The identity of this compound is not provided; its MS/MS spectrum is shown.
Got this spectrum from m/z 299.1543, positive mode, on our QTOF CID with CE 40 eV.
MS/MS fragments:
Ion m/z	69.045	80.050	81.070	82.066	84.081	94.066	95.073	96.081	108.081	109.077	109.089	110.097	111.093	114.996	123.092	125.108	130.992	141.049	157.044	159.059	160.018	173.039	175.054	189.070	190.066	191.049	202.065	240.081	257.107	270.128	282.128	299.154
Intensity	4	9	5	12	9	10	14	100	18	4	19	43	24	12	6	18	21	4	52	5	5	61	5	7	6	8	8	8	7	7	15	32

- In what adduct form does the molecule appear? [M+H]+
- What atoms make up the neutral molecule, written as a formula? C13H22N4O2S
- What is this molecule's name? 4-[(4aS,7aS)-octahydro-1H-pyrrolo[3,4-b]pyridine-1-sulfonyl]-1-(propan-2-yl)-1H-imidazole
- Proposed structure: CC(C)n1cnc(S(=O)(=O)N2CCCC3CNCC32)c1
